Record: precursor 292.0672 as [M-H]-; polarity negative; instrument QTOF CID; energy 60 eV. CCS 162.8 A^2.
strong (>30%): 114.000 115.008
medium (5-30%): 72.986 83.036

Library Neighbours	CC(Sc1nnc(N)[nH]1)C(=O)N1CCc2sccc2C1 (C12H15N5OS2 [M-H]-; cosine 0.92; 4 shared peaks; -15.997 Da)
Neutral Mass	293.0747
Candidate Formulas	C8H17F2NO6S (0.0 ppm), C12H12FN5OS (-0.6 ppm), C8H14F3NO7 (+7.6 ppm), C14H15NO4S (+7.8 ppm); 42 CHNOPSFCl formulas within 10 ppm
Formula	C12H12FN5OS
Smiles	Nc1nnc(SC2CCN(c3ccccc3F)C2=O)[nH]1
Name	3-[(5-amino-4H-1,2,4-triazol-3-yl)sulfanyl]-1-(2-fluorophenyl)pyrrolidin-2-one
